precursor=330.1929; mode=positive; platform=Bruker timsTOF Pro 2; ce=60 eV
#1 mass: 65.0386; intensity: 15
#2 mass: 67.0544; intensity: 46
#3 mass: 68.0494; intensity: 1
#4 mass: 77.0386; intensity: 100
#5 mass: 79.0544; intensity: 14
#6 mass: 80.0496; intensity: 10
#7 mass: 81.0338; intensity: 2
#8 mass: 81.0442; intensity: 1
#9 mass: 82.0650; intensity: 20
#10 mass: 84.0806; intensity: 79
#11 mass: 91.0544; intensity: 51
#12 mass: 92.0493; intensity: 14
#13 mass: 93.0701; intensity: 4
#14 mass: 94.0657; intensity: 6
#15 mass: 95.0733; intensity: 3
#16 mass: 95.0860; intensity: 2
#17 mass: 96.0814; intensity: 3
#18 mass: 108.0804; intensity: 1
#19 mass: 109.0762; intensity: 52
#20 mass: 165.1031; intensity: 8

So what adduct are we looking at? [M+H]+
Empirical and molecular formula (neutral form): C17H23N5O2
SMILES: C#CCCC1(CCC(=O)NC2(c3noc(CC)n3)CCCC2)N=N1
